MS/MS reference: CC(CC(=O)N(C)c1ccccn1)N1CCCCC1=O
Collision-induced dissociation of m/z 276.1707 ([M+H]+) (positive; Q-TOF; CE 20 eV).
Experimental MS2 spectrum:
1) 100.0763 97 [C5H10NO+]
2) 126.0917 304 [C7H12NO+]
3) 168.1026 1000 [C9H14NO2+]
4) 177.1030 123 [C10H13N2O+]
CCS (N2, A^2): 229.2
